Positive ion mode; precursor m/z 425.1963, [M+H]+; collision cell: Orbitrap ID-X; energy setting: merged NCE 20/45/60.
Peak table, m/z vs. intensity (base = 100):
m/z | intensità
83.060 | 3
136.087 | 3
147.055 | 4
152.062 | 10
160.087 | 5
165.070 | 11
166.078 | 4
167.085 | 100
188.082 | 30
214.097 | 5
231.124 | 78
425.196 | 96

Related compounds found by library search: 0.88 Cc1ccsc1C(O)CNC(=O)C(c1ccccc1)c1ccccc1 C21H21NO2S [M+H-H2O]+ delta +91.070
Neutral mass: 424.1899
Molecular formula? C26H24N4O2
Product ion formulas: 231.124 C12H15N4O+, 214.097 C12H12N3O+, 188.082 C10H10N3O+, 167.085 C13H11+, 165.070 C13H9+
Putative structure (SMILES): O=C(C(c1ccccc1)c1ccccc1)N1CCN(c2ccc(-c3ccco3)nn2)CC1
